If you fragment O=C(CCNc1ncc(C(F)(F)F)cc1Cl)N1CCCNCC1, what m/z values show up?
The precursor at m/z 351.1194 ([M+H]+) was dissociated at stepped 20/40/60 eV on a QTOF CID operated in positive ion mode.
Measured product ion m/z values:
Large (>30%) at m/z 209.0095 251.0202.
Medium (5-30%) at m/z 351.1199 101.1078 155.1186 112.0765 179.9829.
Small (<5%) at m/z 197.0097 331.1133 181.9991 146.0222.
Collision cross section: 177.2
